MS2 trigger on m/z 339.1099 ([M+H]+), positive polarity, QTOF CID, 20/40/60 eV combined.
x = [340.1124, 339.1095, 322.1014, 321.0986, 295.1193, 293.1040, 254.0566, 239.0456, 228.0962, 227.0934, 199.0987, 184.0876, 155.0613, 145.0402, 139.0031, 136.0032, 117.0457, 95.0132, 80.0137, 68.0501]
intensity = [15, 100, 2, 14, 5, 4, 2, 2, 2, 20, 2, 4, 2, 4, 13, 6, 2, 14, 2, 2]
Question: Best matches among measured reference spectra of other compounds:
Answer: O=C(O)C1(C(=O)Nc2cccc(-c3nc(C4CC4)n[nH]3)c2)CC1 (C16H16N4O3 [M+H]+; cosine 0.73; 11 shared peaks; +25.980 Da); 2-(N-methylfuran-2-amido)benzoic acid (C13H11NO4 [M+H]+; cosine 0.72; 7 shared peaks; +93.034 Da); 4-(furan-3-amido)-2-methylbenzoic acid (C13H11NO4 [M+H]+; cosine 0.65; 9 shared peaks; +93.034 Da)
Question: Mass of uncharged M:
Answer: 338.1015
Question: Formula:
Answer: C17H14N4O4
Question: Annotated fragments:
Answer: 321.0986 C17H13N4O3+, 227.0934 C12H11N4O+, 139.0031 C6H3O4+, 136.0032 C6H2NO3+, 95.0132 C5H3O2+
Question: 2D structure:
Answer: O=C(O)c1ccc(C(=O)Nc2cccc(-c3nc(C4CC4)n[nH]3)c2)o1
